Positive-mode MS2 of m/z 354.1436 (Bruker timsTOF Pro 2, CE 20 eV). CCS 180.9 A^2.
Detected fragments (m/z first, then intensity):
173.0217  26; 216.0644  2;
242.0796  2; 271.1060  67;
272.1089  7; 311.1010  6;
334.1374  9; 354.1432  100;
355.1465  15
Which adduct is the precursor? [M+H]+. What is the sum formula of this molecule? C17H18F3N3O2. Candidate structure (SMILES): C1CN(C(=O)c2ccccc2C(F)(F)F)CCN1Cc1cc(C)no1.
